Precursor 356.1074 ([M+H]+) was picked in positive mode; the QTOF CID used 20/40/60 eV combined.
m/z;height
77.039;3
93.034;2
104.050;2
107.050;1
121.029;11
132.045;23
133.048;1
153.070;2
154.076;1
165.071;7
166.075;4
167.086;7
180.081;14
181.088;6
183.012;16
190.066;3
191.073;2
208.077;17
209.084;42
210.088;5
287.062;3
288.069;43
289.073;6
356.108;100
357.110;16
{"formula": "C18H17N3O3S", "smiles": "CS(=O)(=O)c1ccc(C(=O)Nc2cccc(Cn3ccnc3)c2)cc1"}
